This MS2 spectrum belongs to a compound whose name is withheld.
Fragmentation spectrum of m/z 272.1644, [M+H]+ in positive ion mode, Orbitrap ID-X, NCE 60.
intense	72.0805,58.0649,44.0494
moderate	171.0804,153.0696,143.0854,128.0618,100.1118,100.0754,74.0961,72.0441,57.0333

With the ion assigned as [M+H]+, the free molecule has mass 272.1644 - 1.0073 = 271.1571.
Formula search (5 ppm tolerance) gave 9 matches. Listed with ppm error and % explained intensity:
C17H21NO2 -0.4 ppm, 100%
C8H23FN5O2P -0.8 ppm, 93%
C7H19F2N7O2 +1.1 ppm, 82%
C12H21F4NO +4.4 ppm, 78%
C14H22FNO3 -4.6 ppm, 78%
Taking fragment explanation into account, C17H21NO2 ranks highest (-0.4 ppm; RDBE 8).
Main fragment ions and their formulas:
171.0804 C12H11O+, loss of C5H11NO
128.0618 C10H8+, loss of C7H14NO2
72.0805 C4H10N+, loss of C13H12O2
58.0649 C3H8N+, loss of C14H14O2
44.0494 C2H6N+, loss of C15H16O2
Best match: Napropamide (C17H21NO2), SMILES CCN(CC)C(=O)C(C)Oc1cccc2ccccc12
Compound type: Benzenoids / Naphthalenes
